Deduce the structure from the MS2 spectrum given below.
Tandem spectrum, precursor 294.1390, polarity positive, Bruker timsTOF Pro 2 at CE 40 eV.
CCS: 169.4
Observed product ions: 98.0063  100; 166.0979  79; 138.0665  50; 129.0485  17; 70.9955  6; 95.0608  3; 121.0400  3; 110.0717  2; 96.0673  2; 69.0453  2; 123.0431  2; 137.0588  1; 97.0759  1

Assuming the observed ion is [M+H]+, M is 294.1390 - 1.0073 = 293.1317 Da.
Accurate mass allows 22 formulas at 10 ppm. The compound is C13H19N5OS (+2.4 ppm, 7 rings plus double bonds).
Fragment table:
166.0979 C8H12N3O+, loss of C5H8N2S
138.0665 C6H8N3O+, loss of C7H12N2S
129.0485 C5H9N2S+, loss of C8H11N3O
98.0063 C4H4NS+, loss of C9H16N4O
95.0608 C5H7N2+, loss of C8H13N3OS
The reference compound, CCn1nc(C)c(NC(=O)N(C)Cc2cscn2)c1C, has the formula C13H19N5OS.
